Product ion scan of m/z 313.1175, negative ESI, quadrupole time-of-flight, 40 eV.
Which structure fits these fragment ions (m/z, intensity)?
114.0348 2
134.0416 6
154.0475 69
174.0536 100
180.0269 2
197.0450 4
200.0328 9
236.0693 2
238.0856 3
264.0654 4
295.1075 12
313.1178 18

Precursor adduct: [M-H]-. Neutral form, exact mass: 314.1242. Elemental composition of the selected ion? C15H16F3N2O2-. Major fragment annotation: 295.1075 C15H14F3N2O-; 174.0536 C8H7F3N-; 154.0475 C8H6F2N-. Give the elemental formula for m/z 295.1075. C15H14F3N2O-. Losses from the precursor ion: H2O (water) to 295.1075. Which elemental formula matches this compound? C15H17F3N2O2. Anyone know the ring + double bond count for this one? 7. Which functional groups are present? amide; lactam; benzene ring; trifluoromethyl. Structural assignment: Cc1c(NC(=O)C2CCCC(=O)N2C)cccc1C(F)(F)F.
